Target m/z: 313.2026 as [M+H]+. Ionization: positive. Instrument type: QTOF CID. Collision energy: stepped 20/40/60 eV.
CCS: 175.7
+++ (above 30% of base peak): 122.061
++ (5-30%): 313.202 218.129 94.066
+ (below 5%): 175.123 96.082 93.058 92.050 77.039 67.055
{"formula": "C18H24N4O", "smiles": "C1CC(NC(=O)c2c(C)ccn2C)CCN1Cc1ccncc1"}
